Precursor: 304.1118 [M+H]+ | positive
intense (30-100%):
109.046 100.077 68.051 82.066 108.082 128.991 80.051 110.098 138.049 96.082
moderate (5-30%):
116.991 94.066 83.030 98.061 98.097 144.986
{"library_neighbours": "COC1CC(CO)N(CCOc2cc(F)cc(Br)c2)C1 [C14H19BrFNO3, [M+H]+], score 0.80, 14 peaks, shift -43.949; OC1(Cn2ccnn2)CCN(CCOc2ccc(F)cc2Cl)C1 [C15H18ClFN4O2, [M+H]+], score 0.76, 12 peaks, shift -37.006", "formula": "C14H19ClFNO3", "precursor_ion": "C14H20ClFNO3+", "fragments": "109.046 C7H6F+; 100.077 C5H10NO+; 68.051 C4H6N+", "smiles": "COC1CC(CO)N(CCOc2ccc(F)cc2Cl)C1", "name": "[(2S,4S)-1-[2-(2-chloro-4-fluorophenoxy)ethyl]-4-methoxypyrrolidin-2-yl]methanol", "instrument": "Bruker timsTOF Pro 2", "collision_energy": "60 eV", "ccs": "163.6"}
